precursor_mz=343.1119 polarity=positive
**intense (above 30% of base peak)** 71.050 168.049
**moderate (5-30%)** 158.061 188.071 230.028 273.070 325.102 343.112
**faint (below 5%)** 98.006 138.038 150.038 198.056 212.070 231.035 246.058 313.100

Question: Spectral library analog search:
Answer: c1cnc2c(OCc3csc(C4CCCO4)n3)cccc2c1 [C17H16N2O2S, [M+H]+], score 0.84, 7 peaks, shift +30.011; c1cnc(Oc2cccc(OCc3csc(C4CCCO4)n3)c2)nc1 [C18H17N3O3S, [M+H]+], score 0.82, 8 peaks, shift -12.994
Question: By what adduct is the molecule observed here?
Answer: [M+H]+
Question: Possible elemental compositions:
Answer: C18H16ClFN4 (-0.4 ppm), C18H18N2O3S (+2.4 ppm), C12H20ClF5O3 (+7.3 ppm); 89 CHNOPSFCl formulas within 10 ppm
Question: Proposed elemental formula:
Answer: C18H18N2O3S
Question: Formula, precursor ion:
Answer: C18H19N2O3S+
Question: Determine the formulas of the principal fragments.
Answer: 188.071 C11H10NO2+; 168.049 C8H10NOS+; 71.050 C4H7O+
Question: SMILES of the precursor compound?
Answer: COc1ccc2c(OCc3csc(C4CCCO4)n3)ccnc2c1
Question: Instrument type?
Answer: Bruker timsTOF Pro 2
Question: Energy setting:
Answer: 40 eV
Question: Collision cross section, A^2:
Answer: 179.6
